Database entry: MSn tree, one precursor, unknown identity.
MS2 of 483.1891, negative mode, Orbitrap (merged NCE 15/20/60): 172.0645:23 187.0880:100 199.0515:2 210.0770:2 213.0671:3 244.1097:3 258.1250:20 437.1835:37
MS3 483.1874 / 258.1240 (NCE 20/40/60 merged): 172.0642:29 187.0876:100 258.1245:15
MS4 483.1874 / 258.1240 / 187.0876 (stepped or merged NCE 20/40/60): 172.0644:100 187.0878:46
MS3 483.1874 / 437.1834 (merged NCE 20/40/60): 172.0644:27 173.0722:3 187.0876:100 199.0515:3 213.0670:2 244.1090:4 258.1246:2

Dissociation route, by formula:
C24H27N4O7-, minus C10H11NO5 gives C14H16N3O2-, minus C3H5NO gives C11H11N2O-
C24H27N4O7-, minus CH2O2 gives C23H25N4O5-
Adduct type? [M+HCOO]-
Molecular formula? C23H26N4O5
Compound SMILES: CCNC(=O)CCc1nc2ccccc2n(CC(=O)Nc2cc(OC)cc(OC)c2)c1=O
Exam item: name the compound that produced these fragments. 3-(4-{[(3,5-DIMETHOXYPHENYL)CARBAMOYL]METHYL}-3-OXO-3,4-DIHYDROQUINOXALIN-2-YL)-N-ETHYLPROPANAMIDE
